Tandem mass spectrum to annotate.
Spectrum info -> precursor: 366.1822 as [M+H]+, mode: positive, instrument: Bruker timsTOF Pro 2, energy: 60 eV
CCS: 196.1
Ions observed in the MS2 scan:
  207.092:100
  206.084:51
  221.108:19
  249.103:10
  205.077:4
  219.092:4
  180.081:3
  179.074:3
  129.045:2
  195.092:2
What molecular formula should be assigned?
C21H23N3O3
Translate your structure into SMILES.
N(CC1COCCO1)C(=O)CCc1nc2ccccc2n1-c1ccccc1
